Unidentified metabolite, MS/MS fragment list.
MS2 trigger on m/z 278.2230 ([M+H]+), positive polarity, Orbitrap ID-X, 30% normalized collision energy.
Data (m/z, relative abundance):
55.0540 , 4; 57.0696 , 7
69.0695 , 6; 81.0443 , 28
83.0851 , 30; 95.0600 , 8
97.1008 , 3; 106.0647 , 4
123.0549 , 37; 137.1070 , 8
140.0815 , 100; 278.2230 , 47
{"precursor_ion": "C16H28N3O+", "fragments": "140.0815 C6H10N3O+, 123.0549 C6H7N2O+, 95.0600 C5H7N2+, 83.0851 C6H11+, 81.0443 C4H5N2+", "diagnostic_ions": "57.0696 = butyl cation", "formula": "C16H27N3O", "smiles": "CC1(C)CC(NC(=O)CCc2cn[nH]c2)CC(C)(C)C1", "name": "3-(1H-PYRAZOL-4-YL)-N-(3,3,5,5-TETRAMETHYLCYCLOHEXYL)PROPANAMIDE"}
